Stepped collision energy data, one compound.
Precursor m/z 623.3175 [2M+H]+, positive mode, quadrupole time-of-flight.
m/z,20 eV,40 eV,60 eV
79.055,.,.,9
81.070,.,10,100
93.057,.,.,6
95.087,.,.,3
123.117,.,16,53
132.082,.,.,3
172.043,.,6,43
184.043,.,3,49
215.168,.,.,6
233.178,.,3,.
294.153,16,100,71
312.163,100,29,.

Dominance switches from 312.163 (C16H26NO3S+) to 81.070 (C6H9+) across the collision energy range.
Q: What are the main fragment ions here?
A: 312.163 C16H26NO3S+, 294.153 C16H24NO2S+, 184.043 C8H10NO2S+, 172.043 C7H10NO2S+, 123.117 C9H15+, 81.070 C6H9+
Q: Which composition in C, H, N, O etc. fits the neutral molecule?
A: C16H25NO3S
Q: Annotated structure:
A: CS(=O)(=O)c1ccc(NCCCC2CCCCC2O)cc1
